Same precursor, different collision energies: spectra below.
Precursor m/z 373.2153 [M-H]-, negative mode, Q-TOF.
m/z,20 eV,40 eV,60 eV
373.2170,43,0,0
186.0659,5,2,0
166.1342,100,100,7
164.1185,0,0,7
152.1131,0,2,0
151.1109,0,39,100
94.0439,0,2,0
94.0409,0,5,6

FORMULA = C19H27FN6O
SMILES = CC(C)CCc1cc(NC(=O)NC2CCN(c3ncccc3F)C2)n(C)n1
